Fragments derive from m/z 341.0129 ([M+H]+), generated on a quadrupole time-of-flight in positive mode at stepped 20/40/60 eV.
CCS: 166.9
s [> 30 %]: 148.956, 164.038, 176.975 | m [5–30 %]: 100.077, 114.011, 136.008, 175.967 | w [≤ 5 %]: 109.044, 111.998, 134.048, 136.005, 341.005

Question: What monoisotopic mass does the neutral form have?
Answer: 340.0051
Question: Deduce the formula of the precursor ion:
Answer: C11H15Cl2N2O4S+
Question: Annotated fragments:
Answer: 175.967 C6H4Cl2NO+, 164.038 C5H10NO3S+, 136.008 C3H6NO3S+, 114.011 C5H5ClN+, 100.077 C5H10NO+
Question: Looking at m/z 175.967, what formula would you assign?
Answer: C6H4Cl2NO+
Question: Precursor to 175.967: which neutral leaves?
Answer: C5H11NO3S
Question: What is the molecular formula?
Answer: C11H14Cl2N2O4S
Question: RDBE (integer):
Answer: 5
Question: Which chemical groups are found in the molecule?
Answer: phenol, aniline nitrogen, sulfonamide, benzene ring, aryl chloride
Question: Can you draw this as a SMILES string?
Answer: O=S(=O)(Nc1cc(O)c(Cl)cc1Cl)N1CCCOCC1
Question: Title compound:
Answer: N-(2,4-dichloro-5-hydroxyphenyl)-1,4-oxazepane-4-sulfonamide
